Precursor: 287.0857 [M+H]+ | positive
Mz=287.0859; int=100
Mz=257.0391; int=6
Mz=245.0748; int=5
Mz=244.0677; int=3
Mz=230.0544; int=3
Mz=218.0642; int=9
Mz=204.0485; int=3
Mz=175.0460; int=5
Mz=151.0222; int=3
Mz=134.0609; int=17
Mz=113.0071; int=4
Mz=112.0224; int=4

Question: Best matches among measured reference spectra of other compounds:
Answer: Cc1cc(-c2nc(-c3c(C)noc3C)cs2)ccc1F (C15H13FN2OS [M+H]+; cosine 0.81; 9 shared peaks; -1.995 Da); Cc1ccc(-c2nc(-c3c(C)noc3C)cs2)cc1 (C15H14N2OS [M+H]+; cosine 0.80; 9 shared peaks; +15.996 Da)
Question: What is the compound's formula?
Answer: C15H14N2O2S
Question: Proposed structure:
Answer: COc1cccc(-c2nc(-c3c(C)noc3C)cs2)c1
Question: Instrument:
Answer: Bruker timsTOF Pro 2
Question: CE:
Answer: stepped 20/40/60 eV
Question: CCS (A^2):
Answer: 167.2
